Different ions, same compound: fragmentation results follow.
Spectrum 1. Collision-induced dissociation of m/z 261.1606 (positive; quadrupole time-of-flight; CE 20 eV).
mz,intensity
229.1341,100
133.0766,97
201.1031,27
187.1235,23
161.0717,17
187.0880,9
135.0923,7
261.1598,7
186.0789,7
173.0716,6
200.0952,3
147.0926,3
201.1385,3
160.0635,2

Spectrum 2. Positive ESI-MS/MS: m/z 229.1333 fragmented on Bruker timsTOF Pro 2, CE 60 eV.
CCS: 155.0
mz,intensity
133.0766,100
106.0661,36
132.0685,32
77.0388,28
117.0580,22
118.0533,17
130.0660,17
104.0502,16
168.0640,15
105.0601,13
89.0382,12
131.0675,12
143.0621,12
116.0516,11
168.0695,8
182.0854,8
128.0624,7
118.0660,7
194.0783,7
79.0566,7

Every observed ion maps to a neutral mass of 260.1533 from 261.1606 as [M+H]+; 260.1522 from 229.1333 as [M+H-CH3OH]+.
What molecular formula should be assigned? C15H20N2O2. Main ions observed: from the [M+H-CH3OH]+ precursor, 133.0766 C8H9N2+, 132.0685 C8H8N2+, 117.0580 C8H7N+, 106.0661 C7H8N+, 77.0388 C6H5+. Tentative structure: COC1(CC(=O)Nc2ccc3c(c2)CCN3)CCC1.
